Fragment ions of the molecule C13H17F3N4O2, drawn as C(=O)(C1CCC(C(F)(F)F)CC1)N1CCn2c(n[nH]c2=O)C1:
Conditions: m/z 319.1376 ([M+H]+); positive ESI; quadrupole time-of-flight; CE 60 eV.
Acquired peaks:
Weak (below 5%) | 65.0201 [C2H3F2+] / 67.0555 [C5H7+]
Medium (5-30%) | 103.0359 [C5H5F2+] / 95.0295 / 85.0451 [C5H6F+] / 83.0291 [C5H4F+] / 98.0341 [C3H4N3O+] / 77.0199 [C3H3F2+]
Strong (above 30% of base peak) | 111.0608 [C7H8F+] / 109.0452 [C7H6F+] / 131.0672 [C7H9F2+] / 91.0543 [C7H7+]
CCS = 176.0
